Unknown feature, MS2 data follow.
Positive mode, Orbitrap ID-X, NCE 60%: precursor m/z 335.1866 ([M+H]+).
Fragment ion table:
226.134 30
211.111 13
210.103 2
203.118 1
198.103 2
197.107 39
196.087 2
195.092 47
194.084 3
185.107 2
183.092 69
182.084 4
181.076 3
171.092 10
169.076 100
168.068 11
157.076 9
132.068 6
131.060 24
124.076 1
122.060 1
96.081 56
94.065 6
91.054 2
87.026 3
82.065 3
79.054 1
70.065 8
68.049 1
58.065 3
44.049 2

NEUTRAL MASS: 334.1794
PRECURSOR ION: C20H23N4O+
FRAGMENTS: 197.107 C13H13N2+, 195.092 C13H11N2+, 183.092 C12H11N2+, 169.076 C11H9N2+, 96.081 C6H10N+
FORMULA: C20H22N4O
RDBE: 12
GROUPS: tertiary amine; pyridine; piperidine
SMILES: c1cnc2nc(C3CCN(Cc4cc(C5CC5)on4)CC3)ccc2c1
